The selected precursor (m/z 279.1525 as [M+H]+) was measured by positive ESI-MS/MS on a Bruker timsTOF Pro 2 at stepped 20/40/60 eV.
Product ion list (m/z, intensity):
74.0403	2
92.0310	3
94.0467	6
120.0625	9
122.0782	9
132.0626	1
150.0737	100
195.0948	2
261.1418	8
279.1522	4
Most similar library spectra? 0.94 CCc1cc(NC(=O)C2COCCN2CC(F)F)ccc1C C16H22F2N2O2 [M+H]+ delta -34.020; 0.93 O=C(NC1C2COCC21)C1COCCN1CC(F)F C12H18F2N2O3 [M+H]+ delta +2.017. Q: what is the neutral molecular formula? C12H20F2N2O3. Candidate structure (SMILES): CC1(O)CC(NC(=O)C2COCCN2CC(F)F)C1. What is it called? 4-(2,2-difluoroethyl)-N-[(1r,3s)-3-hydroxy-3-methylcyclobutyl]morpholine-3-carboxamide.
